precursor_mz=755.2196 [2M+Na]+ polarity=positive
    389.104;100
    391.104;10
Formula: C19H18N4O2S
Precursor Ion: C38H36N8NaO4S2+
Fragments: 389.104 C19H18N4NaO2S+
Instrument: Bruker timsTOF Pro 2
Collision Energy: 20/40/60 eV combined
Ccs: 244.8
